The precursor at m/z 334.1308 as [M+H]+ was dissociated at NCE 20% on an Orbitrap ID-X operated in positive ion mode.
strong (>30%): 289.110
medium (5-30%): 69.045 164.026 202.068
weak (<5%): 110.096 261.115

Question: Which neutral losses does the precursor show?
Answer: CH3NO (formamide (or NH3 + CO)) to 289.110
Question: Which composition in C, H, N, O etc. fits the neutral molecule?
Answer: C17H20ClN3O2
Question: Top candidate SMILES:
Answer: NC(=O)C1(NC(=O)Cn2ccc3ccc(Cl)cc32)CCCCC1
